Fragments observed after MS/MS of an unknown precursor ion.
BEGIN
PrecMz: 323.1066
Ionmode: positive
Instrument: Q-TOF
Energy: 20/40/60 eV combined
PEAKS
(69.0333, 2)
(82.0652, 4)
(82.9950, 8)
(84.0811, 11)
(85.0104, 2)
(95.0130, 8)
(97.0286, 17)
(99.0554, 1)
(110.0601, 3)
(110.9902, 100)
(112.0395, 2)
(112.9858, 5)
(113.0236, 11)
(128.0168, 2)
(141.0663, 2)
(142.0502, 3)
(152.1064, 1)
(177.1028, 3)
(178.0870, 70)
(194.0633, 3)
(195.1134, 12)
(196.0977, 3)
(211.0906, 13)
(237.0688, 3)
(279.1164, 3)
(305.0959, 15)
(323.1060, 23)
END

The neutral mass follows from [M+H]+ as 323.1066 - 1.0073 = 322.0993 Da.
Mass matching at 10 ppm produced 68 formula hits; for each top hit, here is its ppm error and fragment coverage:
C12H19FN2O5S -1.7 ppm, 98%
C15H18N2O4S +1.8 ppm, 98%
C10H19ClN6O2S +4.5 ppm, 93%
C9H19N6O3PS +5.1 ppm, 93%
Fragment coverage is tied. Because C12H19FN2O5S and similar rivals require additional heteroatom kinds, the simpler C15H18N2O4S is chosen (+1.8 ppm; RDBE 8).
Fragment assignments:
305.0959 C15H17N2O3S+, loss of water (H2O)
211.0906 C10H15N2OS+, loss of C5H4O3
178.0870 C10H12NO2+, loss of C5H7NO2S
110.9902 C5H3OS+, loss of C10H16N2O3
97.0286 C5H5O2+, loss of C10H14N2O2S
Suggested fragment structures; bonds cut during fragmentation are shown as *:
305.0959 *C(=O)C1(C(=O)N2CCC(NC(=O)c3ccsc3)CC2)CC1
211.0906 *N1CCC(NC(=O)c2ccsc2)CC1
178.0870 *C(=O)C1(C(=O)N2CCC(*)CC2)CC1
110.9902 *C(=O)c1ccsc1
Answer: C15H18N2O4S, O=C(NC1CCN(C(=O)C2(C(=O)O)CC2)CC1)c1ccsc1
